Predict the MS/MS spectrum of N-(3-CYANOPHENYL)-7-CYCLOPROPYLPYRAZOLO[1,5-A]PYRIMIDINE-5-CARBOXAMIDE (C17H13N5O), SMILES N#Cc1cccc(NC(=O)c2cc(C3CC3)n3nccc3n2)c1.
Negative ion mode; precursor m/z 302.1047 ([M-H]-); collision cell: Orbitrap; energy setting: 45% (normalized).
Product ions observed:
| m/z | rel. int. | ion |
|---|---|---|
| 143.024 | 100 | C8H3N2O- |
| 131.061 | 77 |  |
| 117.045 | 28 | C7H5N2- |
| 92.025 | 26 |  |
| 67.030 | 24 |  |
| 302.103 | 19 | C17H12N5O- |
| 158.072 | 14 | C9H8N3- |
